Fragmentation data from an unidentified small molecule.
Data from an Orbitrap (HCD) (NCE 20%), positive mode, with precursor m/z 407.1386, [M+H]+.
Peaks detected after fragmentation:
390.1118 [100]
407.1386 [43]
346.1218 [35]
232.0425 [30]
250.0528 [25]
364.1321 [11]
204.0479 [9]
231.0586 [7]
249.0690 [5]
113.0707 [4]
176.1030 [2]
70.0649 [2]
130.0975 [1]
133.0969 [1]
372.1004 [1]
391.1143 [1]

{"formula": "C18H22N4O5S", "smiles": "COc1ccccc1-c1nc(CC(=O)NC(CCCNC(N)=O)C(=O)O)cs1"}
